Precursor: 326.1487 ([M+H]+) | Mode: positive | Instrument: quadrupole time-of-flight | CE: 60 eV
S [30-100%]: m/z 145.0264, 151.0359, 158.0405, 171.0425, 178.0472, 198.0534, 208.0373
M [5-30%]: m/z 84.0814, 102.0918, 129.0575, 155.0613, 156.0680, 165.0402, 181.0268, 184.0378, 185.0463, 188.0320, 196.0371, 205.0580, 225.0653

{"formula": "C16H18F3N3O", "smiles": "OC1CCC(NCc2c[nH]nc2-c2ccc(C(F)(F)F)cc2)C1"}
